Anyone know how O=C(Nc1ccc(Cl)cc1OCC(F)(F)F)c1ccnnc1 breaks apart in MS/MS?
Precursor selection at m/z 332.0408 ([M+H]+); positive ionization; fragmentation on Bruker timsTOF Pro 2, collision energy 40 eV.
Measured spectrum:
moderate [5–30 %]: m/z 194.025; 204.033 [C10H7ClN3+]; 220.027 [C10H7ClN3O+]; 232.028 [C11H7ClN3O+]
intense [> 30 %]: m/z 80.038; 108.032; 221.035
Ion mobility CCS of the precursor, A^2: 173.5
